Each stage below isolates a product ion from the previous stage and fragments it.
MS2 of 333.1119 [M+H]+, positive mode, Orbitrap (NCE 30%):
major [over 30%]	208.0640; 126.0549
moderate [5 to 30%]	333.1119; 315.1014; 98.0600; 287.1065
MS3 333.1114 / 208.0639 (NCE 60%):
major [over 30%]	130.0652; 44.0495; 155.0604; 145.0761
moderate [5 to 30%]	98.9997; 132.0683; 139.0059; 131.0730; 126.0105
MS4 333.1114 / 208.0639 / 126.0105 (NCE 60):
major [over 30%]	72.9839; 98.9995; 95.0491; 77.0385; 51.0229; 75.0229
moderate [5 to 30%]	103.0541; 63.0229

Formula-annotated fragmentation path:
C16H18ClN4O2+, minus C6H7NO2 gives C10H11ClN3+
Question: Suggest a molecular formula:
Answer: C16H17ClN4O2
Question: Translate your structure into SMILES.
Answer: Cc1cn(-c2ccc(Cl)cc2)nc1NC(=O)C1CCNC(=O)C1
